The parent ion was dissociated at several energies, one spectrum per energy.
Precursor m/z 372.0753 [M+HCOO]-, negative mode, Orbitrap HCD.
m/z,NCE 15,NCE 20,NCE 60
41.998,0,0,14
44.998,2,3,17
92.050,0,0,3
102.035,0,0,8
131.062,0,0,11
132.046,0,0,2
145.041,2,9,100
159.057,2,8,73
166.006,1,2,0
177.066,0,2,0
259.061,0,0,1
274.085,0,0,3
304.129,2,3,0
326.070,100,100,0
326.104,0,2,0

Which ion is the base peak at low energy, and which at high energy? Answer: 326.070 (C17H13ClN3O2-) and 145.041 (C8H5N2O-), respectively.
Q: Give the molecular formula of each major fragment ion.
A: 326.070 C17H13ClN3O2-; 159.057 C9H7N2O-; 145.041 C8H5N2O-; 131.062 C8H7N2-; 41.998 CNO-
Q: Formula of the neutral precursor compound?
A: C17H14ClN3O2
Q: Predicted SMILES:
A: c1nc2ccccc2c(=O)n1CC(=O)NCc1ccc(Cl)cc1
